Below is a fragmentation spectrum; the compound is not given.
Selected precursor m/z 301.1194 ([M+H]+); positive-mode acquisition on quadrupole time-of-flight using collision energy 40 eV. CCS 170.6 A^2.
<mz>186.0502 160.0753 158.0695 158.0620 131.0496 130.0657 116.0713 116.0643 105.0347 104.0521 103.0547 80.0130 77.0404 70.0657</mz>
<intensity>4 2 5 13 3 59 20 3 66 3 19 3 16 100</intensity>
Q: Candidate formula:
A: C16H16N2O4
Q: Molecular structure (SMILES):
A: O=C(O)C1CCCN1C(=O)Cc1cc(-c2ccccc2)on1
